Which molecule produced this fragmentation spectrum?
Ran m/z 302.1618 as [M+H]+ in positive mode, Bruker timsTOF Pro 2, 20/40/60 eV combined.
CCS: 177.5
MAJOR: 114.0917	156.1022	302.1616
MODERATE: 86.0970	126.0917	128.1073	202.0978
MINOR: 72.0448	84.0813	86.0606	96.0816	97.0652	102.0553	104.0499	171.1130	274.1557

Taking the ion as [M+H]+, the neutral mass is 302.1618 - 1.0073 = 301.1545 Da.
Filtering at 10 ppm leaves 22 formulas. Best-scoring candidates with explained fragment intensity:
C7H21ClFN9O +1.2 ppm, 93%
C15H19N5O2 +2.2 ppm, 100%
C10H19F4N5O +6.5 ppm, 99%
With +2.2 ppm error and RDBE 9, C15H19N5O2 fits the fragments better than the alternatives.
Product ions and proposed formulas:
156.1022 C8H14NO2+, loss of C7H6N4
128.1073 C7H14NO+, loss of C8H6N4O
126.0917 C7H12NO+, loss of C8H8N4O
114.0917 C6H12NO+, loss of C9H8N4O
86.0970 C5H12N+, loss of C10H8N4O2
Fragment-to-structure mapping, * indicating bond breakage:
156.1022 *CC(=O)N1CCOCC1(C)C
114.0917 *N1CCOCC1(C)C
Conclusion: 1-(3,3-dimethylmorpholin-4-yl)-2-(5-phenyl-2H-1,2,3,4-tetrazol-2-yl)ethan-1-one, C15H19N5O2, CC1(C)COCCN1C(=O)Cn1nnc(-c2ccccc2)n1.
